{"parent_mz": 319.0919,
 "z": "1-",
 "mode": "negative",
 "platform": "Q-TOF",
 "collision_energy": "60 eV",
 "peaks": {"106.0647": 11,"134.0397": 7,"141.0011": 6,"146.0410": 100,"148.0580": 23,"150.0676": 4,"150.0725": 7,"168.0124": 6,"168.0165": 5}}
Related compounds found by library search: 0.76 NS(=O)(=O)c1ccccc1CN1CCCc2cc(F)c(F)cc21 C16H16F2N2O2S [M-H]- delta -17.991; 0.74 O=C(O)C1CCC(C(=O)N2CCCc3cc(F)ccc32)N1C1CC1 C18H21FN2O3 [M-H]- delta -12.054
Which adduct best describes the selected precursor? [M-H]-
Deduce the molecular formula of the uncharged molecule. C16H17FN2O2S
What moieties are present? aniline nitrogen, sulfonamide, benzene ring, aryl fluoride
Enter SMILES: NS(=O)(=O)c1ccccc1CN1CCCc2cccc(F)c21
